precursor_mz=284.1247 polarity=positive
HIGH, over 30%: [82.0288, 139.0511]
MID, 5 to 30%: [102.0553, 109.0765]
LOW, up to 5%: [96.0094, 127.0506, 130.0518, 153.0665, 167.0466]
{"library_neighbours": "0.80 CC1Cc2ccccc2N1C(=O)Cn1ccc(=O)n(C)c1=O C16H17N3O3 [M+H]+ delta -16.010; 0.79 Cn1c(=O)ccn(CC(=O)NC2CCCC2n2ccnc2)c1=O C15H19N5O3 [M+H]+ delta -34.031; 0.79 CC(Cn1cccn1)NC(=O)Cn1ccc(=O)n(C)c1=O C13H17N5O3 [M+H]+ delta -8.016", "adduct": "[M+H]+", "formula": "C12H17N3O5", "fragments": "139.0511 C6H7N2O2+, 130.0518 C5H8NO3+, 127.0506 C5H7N2O2+, 102.0553 C4H8NO2+, 82.0288 C4H4NO+", "smiles": "CCOC(=O)CN(C)C(=O)Cn1ccc(=O)n(C)c1=O", "instrument": "Bruker timsTOF Pro 2", "collision_energy": "40 eV", "ccs": "167.3"}
